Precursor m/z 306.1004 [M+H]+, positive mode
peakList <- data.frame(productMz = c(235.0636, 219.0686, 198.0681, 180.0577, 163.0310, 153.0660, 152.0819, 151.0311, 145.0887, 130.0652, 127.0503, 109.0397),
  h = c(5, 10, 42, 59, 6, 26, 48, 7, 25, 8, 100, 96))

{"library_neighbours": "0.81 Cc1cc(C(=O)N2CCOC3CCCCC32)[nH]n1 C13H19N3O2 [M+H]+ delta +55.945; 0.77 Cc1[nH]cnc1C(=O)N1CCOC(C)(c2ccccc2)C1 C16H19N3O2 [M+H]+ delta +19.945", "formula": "C15H16ClN3O2", "fragments": "198.0681 C10H13ClNO+; 180.0577 C10H11ClN+; 153.0660 C7H9N2O2+; 152.0819 C7H10N3O+; 109.0397 C5H5N2O+", "smiles": "Cc1cc(C(=O)N2CCOC(c3ccc(Cl)cc3)C2)n[nH]1", "instrument": "Orbitrap ID-X", "collision_energy": "NCE 30%"}
